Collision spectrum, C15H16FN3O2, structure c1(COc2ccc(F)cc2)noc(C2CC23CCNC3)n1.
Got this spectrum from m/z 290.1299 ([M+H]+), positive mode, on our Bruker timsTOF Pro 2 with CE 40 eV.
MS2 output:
|| peak || Peak m/z || abundance || ion ||
|| 1 || 167.062 || 999 || C8H8FN2O+ ||
|| 2 || 150.036 || 714 ||  ||
|| 3 || 95.030 || 492 || C6H4F+ ||
|| 4 || 125.041 || 288 || C7H6FO+ ||
|| 5 || 97.046 || 263 || C6H6F+ ||
|| 6 || 122.041 || 249 ||  ||
|| 7 || 139.067 || 242 ||  ||
|| 8 || 140.051 || 225 ||  ||
CCS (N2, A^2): 159.7
